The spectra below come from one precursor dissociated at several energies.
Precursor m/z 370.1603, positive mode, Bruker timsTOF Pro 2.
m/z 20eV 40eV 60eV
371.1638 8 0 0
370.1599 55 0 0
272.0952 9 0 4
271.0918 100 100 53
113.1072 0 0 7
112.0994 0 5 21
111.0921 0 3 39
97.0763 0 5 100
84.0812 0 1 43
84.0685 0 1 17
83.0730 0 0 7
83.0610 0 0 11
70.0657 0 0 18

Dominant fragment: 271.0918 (C12H16FN2O2S+) at low energy, 97.0763 (C5H9N2+) at high energy.
{"adduct": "[M+H]+", "fragments": "271.0918 C12H16FN2O2S+, 112.0994 C6H12N2+, 111.0921 C6H11N2+, 97.0763 C5H9N2+, 84.0812 C5H10N+, 84.0685 C4H8N2+, 83.0610 C4H7N2+, 70.0657 C4H8N+", "formula": "C17H24FN3O3S", "smiles": "CC(C(=O)N1CCCC1)N1CCN(S(=O)(=O)c2cccc(F)c2)CC1", "name": "2-[4-(3-fluorobenzenesulfonyl)piperazin-1-yl]-1-(pyrrolidin-1-yl)propan-1-one"}
